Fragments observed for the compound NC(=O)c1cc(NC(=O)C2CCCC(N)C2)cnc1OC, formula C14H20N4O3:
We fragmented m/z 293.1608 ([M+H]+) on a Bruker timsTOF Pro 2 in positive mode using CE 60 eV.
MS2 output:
- Big peaks [> 30 %]: 79.055 [C6H7+],81.071 [C6H9+],93.046 [C5H5N2+],108.033 [C5H4N2O+]
- Mid-size peaks [5–30 %]: 66.035 [C4H4N+],77.039 [C6H5+],80.037 [C4H4N2+],82.029 [C4H4NO+],83.060 [C4H7N2+],95.062 [C5H7N2+],96.045 [C5H6NO+],97.040 [C4H5N2O+],121.041 [C6H5N2O+],126.092 [C7H12NO+],134.012 [C6H2N2O2+],139.052 [C6H7N2O2+],147.057 [C8H7N2O+],151.050 [C7H7N2O2+],177.032
- Small peaks [≤ 5 %]: 107.027 [C5H3N2O+]
Collision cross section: 177.8
